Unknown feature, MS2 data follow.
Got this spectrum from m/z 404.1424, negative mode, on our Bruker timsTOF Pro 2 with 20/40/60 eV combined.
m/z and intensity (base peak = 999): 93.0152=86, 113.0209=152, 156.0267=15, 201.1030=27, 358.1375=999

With [M+HCOO]- as the ion type, we get M = 404.1424 - 44.9982 = 359.1442.
Accurate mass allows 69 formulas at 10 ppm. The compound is C19H19F2N3O2 (-0.9 ppm, 11 rings plus double bonds).
What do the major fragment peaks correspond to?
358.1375 C19H18F2N3O2-, loss of formic acid from the adduct (CH2O2)
113.0209 C6H3F2-, loss of C14H17N3O4
Which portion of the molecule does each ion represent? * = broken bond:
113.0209 *c1ccc(F)cc1F
The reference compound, c1(CNC(=O)C2CCN(C(=O)c3ccc(F)cc3F)CC2)cccnc1, has the formula C19H19F2N3O2.
